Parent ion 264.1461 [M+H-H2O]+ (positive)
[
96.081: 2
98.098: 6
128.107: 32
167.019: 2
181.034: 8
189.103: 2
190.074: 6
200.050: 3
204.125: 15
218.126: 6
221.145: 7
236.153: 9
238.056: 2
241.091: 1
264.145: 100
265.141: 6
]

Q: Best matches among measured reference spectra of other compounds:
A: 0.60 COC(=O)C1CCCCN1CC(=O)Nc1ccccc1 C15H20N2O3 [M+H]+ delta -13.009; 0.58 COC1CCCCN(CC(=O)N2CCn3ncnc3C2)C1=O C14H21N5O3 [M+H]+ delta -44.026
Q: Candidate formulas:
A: C12H19N5O3 (+2.1 ppm), C7H20ClN9O (+5.2 ppm), C10H16FN9 (-6.7 ppm), C11H23NO7 (+6.9 ppm), C12H22ClF2N3 (+8.4 ppm); 12 CHNOPSFCl formulas within 10 ppm
Q: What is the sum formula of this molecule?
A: C12H19N5O3
Q: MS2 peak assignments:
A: 204.125 C10H14N5+; 190.074 C8H8N5O+; 128.107 C7H14NO+; 98.098 C6H12N+
Q: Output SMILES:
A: COC1CCCCN(CC(=O)Nc2ncn(C)n2)C1=O
Q: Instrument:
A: Bruker timsTOF Pro 2
Q: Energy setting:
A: 20 eV
Q: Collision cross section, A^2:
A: 157.3
